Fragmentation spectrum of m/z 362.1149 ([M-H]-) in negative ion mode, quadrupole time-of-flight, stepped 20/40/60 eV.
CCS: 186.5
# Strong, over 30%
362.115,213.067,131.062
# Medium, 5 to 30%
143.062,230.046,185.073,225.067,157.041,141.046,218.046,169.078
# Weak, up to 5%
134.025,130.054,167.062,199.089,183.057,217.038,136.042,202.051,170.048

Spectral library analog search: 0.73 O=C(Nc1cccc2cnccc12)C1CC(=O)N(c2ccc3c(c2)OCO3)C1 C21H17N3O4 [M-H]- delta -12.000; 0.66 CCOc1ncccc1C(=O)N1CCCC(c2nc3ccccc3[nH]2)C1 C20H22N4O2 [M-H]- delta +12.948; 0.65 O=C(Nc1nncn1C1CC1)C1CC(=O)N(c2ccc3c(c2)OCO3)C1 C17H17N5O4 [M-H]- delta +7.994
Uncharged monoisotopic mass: 363.1219
Formulas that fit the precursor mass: C10H21ClF3N7S (+0.5 ppm), C20H17N3O4 (+0.7 ppm), C17H18FN3O5 (-2.4 ppm), C14H18N7O3P (+3.6 ppm); 98 CHNOPSFCl formulas within 10 ppm
Empirical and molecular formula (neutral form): C20H17N3O4
How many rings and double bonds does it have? 14
Predicted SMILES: O=C(Nc1cccc2[nH]ccc12)C1CC(=O)N(c2ccc3c(c2)OCO3)C1
